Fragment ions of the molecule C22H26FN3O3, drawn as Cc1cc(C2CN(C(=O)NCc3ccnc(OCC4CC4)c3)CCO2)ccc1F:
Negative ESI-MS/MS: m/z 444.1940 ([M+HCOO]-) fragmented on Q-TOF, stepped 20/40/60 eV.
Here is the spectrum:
intense [>30%]:
164.0879 / 194.0988 / 398.1882
moderate [5-30%]:
151.0560 / 174.0920 / 203.0825
